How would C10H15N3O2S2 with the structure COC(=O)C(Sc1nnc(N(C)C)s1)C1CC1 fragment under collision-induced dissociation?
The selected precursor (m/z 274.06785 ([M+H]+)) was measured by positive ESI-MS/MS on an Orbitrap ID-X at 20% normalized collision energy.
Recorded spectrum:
LESS ABUNDANT, 5-30%:
53.03853, 71.04905, 88.02153
ABUNDANT, 30-100%:
81.03342, 113.05979, 162.01579, 242.04269, 274.06940
